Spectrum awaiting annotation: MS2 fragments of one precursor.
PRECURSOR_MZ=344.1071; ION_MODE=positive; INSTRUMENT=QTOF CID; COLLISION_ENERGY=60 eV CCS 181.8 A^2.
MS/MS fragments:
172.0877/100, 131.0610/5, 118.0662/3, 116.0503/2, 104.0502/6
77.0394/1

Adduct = [M+H]+
Formula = C17H17N3O3S
Smiles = COc1ccc(S(=O)(=O)Cc2nnc(-c3ccccc3)n2C)cc1
